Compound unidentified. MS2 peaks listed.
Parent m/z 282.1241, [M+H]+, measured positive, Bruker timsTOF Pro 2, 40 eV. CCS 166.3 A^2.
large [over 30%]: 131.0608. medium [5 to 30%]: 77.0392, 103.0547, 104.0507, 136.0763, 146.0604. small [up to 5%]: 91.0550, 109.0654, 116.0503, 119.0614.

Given [M+H]+, one obtains M = 282.1241 - 1.0073 = 281.1168 Da.
Only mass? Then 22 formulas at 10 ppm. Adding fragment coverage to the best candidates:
C7H17FN7O2P +1.0 ppm, 99%
C16H15N3O2 +1.4 ppm, 100%
C13H16FN3O3 -2.7 ppm, 100%
C11H16ClN7 +4.5 ppm, 98%
C9H12FN9O +6.9 ppm, 100%
C13H16FN3O3 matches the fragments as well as C16H15N3O2; still, the formula is C16H15N3O2 (+1.4 ppm, RDBE 11).
How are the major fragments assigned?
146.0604 C9H8NO+, loss of C7H8N2O
136.0763 C8H10NO+, loss of C8H6N2O
131.0608 C8H7N2+, loss of C8H9NO2
116.0503 C8H6N+, loss of C8H10N2O2
109.0654 C7H9O+, loss of C9H7N3O
104.0507 C7H6N+, loss of C9H10N2O2
77.0392 C6H5+, loss of C10H11N3O2; phenyl
All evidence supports C16H15N3O2 with the connectivity Cc1cccc(NC(=O)Cn2ncc3ccccc32)c1O.
